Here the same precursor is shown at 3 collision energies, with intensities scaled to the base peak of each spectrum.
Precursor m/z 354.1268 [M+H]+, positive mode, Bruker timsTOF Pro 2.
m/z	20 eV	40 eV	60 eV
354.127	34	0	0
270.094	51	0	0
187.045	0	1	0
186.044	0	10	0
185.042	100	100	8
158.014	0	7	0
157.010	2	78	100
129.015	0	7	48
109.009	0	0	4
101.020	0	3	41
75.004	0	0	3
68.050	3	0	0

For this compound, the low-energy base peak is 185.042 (C9H7F2O2+) and the high-energy base peak is 157.010 (C7H3F2O2+).
- Molecular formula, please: C16H17F2N3O4
- Predicted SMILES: CCOc1ccc(F)c(C(=O)N2CC(O)CC2c2nc(C)no2)c1F
- Title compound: (3S,5R)-1-(3-ethoxy-2,6-difluorobenzoyl)-5-(3-methyl-1,2,4-oxadiazol-5-yl)pyrrolidin-3-ol
